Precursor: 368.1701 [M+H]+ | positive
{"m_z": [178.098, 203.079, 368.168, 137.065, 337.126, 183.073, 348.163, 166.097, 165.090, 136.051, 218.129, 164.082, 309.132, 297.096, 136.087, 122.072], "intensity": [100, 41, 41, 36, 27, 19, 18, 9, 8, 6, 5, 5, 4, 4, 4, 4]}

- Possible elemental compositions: C13H22N9O2P (-1.6 ppm), C17H20F3N5O (+2.3 ppm), C16H31Cl2N3S (+3.4 ppm), C18H26ClN3O3 (-9.4 ppm); 57 CHNOPSFCl formulas within 10 ppm
- What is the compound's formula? C17H20F3N5O
- For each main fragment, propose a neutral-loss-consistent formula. 337.126 C16H16F3N4O+; 203.079 C9H10F3N2+; 178.098 C9H12N3O+
- Notes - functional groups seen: imidazole, trifluoromethyl
- 2D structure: CN(CC1CCc2nc(C(F)(F)F)cn2C1)c1nccn(C2CC2)c1=O
- MS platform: Bruker timsTOF Pro 2
- Which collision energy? 40 eV
- CCS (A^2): 176.8
